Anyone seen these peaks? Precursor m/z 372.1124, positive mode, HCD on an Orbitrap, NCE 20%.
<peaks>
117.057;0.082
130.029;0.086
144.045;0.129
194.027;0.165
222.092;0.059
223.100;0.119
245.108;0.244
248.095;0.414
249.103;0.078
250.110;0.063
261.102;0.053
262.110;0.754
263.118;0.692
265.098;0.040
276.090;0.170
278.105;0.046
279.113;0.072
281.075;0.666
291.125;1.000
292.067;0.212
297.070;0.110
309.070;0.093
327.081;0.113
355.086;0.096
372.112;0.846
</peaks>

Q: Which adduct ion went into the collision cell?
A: [M+H]+
Q: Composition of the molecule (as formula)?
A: C17H17N5O3S
Q: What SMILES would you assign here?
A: Cc1cc(S(N)(=O)=O)cc(NC(=O)c2cccc(-n3ccnn3)c2)c1C
